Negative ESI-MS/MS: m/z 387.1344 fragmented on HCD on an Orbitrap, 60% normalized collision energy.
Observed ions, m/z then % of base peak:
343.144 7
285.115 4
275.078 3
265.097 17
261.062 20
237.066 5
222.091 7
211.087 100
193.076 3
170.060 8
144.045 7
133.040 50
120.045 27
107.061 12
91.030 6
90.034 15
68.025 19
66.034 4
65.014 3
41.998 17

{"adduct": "[M-H]-", "neutral_mass": "388.1423", "precursor_ion": "C23H19N2O4-", "fragments": "265.097 C16H13N2O2-; 222.091 C15H12NO-; 211.087 C13H11N2O-; 133.040 C7H5N2O-; 120.045 C7H6NO-; 107.061 C6H7N2-; 90.034 C6H4N-; 41.998 CNO-", "diagnostic_ions": "41.998 = cyanate", "formula": "C23H20N2O4", "rdbe": "15", "groups": "carboxylic acid, amide, benzene ring", "smiles": "O=C(CCc1ccccc1)Nc1cccc(NC(=O)c2ccccc2C(=O)O)c1"}
